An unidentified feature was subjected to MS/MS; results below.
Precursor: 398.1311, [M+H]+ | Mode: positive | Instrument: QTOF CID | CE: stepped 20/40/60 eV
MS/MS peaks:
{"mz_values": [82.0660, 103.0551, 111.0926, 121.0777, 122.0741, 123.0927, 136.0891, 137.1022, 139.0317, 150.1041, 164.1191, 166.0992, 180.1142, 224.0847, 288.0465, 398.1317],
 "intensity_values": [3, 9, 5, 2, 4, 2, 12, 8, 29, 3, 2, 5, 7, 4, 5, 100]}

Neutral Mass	397.1227
Precursor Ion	C18H25ClN3O3S+
Fragments	288.0465 C12H15ClNO3S+; 111.0926 C6H11N2+; 103.0551 C8H7+
Formula	C18H24ClN3O3S
Smiles	c1(C)c(C2COCCN2S(=O)(=O)CCc2ccccc2Cl)c(C)nn1C
